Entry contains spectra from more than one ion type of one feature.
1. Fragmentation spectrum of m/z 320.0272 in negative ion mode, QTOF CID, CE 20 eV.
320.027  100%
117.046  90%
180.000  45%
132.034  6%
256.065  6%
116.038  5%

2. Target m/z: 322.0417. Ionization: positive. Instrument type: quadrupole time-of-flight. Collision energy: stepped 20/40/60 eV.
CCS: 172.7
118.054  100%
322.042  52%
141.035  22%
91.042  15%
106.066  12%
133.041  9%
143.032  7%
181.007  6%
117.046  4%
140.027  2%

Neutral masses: 321.0345 from 320.0272 as [M-H]-, 321.0344 from 322.0417 as [M+H]+.
- What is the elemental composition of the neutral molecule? C14H12ClN3O2S
- Formula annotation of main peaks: from the [M+H]+ precursor, 181.007 C7H5N2O2S+, 117.046 C7H5N2+, 106.066 C7H8N+, 91.042 C6H5N+
- Name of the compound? N-(4-chloro-2-methylphenyl)-1H-pyrrolo[2,3-b]pyridine-3-sulfonamide
- Best-matching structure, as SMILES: Cc1cc(Cl)ccc1NS(=O)(=O)c1c[nH]c2ncccc12
